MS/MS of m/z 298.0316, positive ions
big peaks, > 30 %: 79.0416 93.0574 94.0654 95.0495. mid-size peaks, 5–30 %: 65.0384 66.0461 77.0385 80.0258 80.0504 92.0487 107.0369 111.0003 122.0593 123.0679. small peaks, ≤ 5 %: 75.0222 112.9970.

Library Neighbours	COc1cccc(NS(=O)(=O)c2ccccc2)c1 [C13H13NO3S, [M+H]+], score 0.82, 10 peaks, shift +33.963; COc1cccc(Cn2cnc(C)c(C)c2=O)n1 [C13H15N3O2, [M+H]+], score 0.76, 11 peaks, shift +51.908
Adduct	[M+H]+
Formula	C13H12ClNO3S
Fragments	107.0369 C6H5NO+; 95.0495 C6H7O+; 94.0654 C6H8N+; 93.0574 C6H7N+; 79.0416 C5H5N+; 77.0385 C6H5+; 66.0461 C5H6+; 65.0384 C5H5+
Diagnostic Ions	77.0385 = phenyl
Groups	methoxy; aniline nitrogen; sulfonamide; benzene ring; aryl chloride
Smiles	c1ccc(OC)cc1NS(=O)(=O)c1cccc(Cl)c1
Instrument	Bruker timsTOF Pro 2
Collision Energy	60 eV
Ccs	162.6
